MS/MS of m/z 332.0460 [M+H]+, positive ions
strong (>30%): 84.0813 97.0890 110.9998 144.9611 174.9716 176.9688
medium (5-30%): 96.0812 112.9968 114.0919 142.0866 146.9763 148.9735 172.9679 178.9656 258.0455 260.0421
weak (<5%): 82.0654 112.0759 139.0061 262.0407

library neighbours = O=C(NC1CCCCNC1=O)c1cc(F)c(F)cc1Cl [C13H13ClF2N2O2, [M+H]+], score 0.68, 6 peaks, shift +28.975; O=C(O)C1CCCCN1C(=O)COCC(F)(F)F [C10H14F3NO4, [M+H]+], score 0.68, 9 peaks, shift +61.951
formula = C14H15Cl2NO4
diagnostic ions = 84.0813 = tetrahydropyridinium (piperidine type)
name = 1-[2-(3,5-dichlorophenoxy)acetyl]piperidine-2-carboxylic acid
smiles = O=C(O)C1CCCCN1C(=O)COc1cc(Cl)cc(Cl)c1
instrument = Bruker timsTOF Pro 2
collision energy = 40 eV
ccs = 178.1
